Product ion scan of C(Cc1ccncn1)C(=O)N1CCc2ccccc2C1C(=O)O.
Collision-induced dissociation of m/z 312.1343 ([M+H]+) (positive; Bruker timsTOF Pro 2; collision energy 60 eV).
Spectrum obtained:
79.0291 ... 7 [C4H3N2+]
80.0499 ... 15 [C5H6N+]
107.0608 ... 100 [C6H7N2+]
132.0803 ... 2 [C9H10N+]
135.0552 ... 12 [C7H7N2O+]
Collision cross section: 244.8
